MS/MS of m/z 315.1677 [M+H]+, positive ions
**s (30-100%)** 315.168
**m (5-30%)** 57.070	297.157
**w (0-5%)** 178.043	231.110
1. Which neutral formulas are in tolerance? C14H18N8O (+0.2 ppm), C16H21F3N2O (-0.6 ppm), C13H22N4O5 (+4.5 ppm); 15 CHNOPSFCl formulas within 5 ppm
2. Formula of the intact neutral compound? C16H21F3N2O
3. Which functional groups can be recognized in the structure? amide; aniline nitrogen; benzene ring; pyrrolidine; trifluoromethyl
4. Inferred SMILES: CC(C)(C)C(=O)Nc1cc(C(F)(F)F)ccc1N1CCCC1
5. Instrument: Orbitrap ID-X
6. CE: 20% (normalized)
